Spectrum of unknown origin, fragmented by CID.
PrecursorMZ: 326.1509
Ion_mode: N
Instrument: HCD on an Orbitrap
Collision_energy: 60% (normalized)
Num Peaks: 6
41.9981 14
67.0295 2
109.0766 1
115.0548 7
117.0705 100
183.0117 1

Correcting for [M-H]-, the parent compound comes out at 326.1509 + 1.0073 = 327.1582 Da.
Considering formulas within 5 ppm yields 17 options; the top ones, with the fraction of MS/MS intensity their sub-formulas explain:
C18H21N3O3 -0.4 ppm, 99%
C13H22ClN7O +2.3 ppm, 99%
C11H21N9OS -2.4 ppm, 99%
C12H22N7O2P +2.8 ppm, 99%
C15H22FN3O4 -3.8 ppm, 99%
Fragment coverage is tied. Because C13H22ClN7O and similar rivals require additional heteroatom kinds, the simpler C18H21N3O3 is chosen (-0.4 ppm; RDBE 10).
Assign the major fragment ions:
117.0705 C9H9-, loss of C9H11N3O3
115.0548 C9H7-, loss of C9H13N3O3
41.9981 CNO-, loss of C17H20N2O2; cyanate
Compound: C(C)(C)n1ccc(C(=O)N2CC(C(=O)O)C(c3ccccc3)C2)n1; Formula: C18H21N3O3
